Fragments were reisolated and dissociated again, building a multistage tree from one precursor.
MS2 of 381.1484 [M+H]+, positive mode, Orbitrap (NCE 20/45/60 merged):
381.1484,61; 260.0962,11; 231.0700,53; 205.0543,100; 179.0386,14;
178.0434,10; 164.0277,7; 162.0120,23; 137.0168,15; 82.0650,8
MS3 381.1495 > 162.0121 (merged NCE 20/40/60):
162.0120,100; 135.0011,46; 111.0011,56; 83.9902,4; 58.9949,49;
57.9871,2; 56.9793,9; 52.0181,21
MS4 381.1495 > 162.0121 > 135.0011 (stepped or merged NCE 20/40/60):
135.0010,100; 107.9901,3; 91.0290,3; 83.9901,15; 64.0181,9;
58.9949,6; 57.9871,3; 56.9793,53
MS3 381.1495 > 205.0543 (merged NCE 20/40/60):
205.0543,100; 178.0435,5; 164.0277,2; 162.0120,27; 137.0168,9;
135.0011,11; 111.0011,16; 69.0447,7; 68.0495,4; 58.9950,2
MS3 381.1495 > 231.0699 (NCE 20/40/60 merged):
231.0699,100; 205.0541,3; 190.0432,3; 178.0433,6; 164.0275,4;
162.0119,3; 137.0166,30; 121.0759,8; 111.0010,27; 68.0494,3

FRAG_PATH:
C19H21N6OS+ -(C12H17N3O)-> C7H4N3S+ -(CHN)-> C6H3N2S+
C19H21N6OS+ -(C10H12N2O)-> C9H9N4S+
C19H21N6OS+ -(C8H10N2O)-> C11H11N4S+
Identify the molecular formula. C19H20N6OS
SMILES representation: O=C(CN1CCN(c2ccnc(-c3nccs3)n2)CC1)Nc1ccccc1
